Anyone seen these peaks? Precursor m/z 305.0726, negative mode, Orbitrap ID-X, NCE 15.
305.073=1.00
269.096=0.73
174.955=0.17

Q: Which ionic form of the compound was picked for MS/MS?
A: [M+Cl]-
Q: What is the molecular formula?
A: C12H18N2O3S
Q: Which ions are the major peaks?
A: 269.096 C12H17N2O3S-
Q: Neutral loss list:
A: ClH (hydrogen chloride) to 269.096
Q: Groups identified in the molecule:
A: sulfone, alcohol, pyridine
Q: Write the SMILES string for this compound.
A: CS(=O)(=O)c1ccc(NCC2(O)CCCC2)nc1
